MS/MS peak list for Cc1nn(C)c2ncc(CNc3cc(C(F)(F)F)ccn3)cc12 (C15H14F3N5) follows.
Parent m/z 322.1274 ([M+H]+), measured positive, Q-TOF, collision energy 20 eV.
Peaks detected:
Strong, > 30 %: 160.0873 [C9H10N3+]	322.1279 [C15H15F3N5+]
Medium, 5–30 %: 148.0873 [C8H10N3+]	175.0482 [C7H6F3N2+]
CCS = 174.8
